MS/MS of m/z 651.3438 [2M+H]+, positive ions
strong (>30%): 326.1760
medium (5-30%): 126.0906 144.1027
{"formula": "C20H23NO3", "fragments": "326.1760 C20H24NO3+; 144.1027 C7H14NO2+; 126.0906 C7H12NO+", "smiles": "O=C(O)CC1CCCN(C(=O)CCc2cccc3ccccc23)C1", "instrument": "Bruker timsTOF Pro 2", "collision_energy": "40 eV", "ccs": "239.0"}
